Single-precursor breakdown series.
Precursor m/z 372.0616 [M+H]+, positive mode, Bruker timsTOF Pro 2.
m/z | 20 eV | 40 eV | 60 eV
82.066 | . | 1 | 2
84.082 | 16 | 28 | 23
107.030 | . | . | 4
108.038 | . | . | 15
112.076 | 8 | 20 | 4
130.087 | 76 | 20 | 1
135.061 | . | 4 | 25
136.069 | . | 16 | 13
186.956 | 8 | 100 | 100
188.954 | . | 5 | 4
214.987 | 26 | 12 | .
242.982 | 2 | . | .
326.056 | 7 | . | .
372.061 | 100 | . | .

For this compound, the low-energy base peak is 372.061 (C16H20BrFNO3+) and the high-energy base peak is 186.956 (C7H5BrF+).
Formula: C16H19BrFNO3
Smiles: N1(C(=O)C(C)Cc2ccc(F)c(Br)c2)CCC(C)(C(=O)O)C1
